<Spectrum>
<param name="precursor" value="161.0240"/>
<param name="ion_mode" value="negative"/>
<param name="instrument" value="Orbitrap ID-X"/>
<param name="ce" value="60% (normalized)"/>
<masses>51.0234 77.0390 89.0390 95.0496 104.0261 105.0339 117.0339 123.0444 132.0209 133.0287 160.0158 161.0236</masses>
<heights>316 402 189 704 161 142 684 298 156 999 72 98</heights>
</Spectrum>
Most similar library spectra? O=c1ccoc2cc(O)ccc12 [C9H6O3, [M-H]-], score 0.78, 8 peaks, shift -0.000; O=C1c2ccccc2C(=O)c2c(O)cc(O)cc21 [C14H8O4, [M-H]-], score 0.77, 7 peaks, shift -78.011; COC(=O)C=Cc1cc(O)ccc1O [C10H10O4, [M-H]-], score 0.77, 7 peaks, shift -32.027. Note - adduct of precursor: [M-H]-. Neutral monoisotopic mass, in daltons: 162.0317. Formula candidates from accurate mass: C7H8F2S (-1.2 ppm), C9H6O3 (-2.6 ppm), C4H7ClN4O (+2.7 ppm). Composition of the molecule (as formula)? C9H6O3. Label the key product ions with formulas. 133.0287 C8H5O2-; 117.0339 C8H5O-. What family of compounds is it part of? Phenylpropanoids and polyketides > Coumarins and derivatives. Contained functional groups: phenol; benzene ring. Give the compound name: 6-Hydroxycoumarin. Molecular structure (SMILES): O=c1ccc2cc(O)ccc2o1.
